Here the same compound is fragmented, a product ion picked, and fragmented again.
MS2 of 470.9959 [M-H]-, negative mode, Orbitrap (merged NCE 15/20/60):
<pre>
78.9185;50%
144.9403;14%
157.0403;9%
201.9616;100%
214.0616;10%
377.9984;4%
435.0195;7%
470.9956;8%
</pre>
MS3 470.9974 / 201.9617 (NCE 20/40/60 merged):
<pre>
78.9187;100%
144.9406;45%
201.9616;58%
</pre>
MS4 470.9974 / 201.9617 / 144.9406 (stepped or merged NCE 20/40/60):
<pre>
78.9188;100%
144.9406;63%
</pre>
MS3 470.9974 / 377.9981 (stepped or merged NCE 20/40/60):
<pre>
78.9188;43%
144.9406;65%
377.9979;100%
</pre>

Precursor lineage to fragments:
C19H13BrClN6O2-, minus C2H4ClNO gives C17H9BrN5O-
Question: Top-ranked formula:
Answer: C19H14BrClN6O2
Question: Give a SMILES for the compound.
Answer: CNC(=O)c1cc(C#N)cc(C)c1NC(=O)c1cc(Br)nn1-c1ncccc1Cl
Question: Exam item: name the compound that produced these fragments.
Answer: Cyantraniliprole
